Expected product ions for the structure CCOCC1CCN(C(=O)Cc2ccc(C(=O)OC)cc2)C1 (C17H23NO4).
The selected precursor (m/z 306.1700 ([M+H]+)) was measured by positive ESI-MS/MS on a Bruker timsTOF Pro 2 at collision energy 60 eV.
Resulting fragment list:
77.0396 : 158
82.0661 : 31
84.0816 : 121
89.0388 : 36
90.0469 : 124
91.0547 : 135
118.0427 : 84
121.0653 : 1000
149.0604 : 126
Ion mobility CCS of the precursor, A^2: 255.9
